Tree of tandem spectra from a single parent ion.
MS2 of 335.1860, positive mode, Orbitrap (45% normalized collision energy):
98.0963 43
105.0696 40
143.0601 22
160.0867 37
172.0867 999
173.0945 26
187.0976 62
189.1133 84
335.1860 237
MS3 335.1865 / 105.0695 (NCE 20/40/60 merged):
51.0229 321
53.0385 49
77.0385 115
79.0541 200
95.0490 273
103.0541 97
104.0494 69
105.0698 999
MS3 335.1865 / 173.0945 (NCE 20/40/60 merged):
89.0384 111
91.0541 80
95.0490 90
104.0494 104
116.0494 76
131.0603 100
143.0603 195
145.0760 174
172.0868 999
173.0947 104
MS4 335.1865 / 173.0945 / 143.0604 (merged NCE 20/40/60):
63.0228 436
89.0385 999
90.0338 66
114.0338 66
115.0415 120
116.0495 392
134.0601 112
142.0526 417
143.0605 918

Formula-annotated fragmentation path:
C20H23N4O+, minus C12H14N4O gives C8H9+
C20H23N4O+, minus C10H12NO gives C10H11N3+, minus CH4N gives C9H7N2+
Anyone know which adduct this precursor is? [M+H]+
Chemical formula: C20H22N4O
Structural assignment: Cc1ccccc1CCC(=O)NCc1ccc(-c2cnn(C)c2)nc1
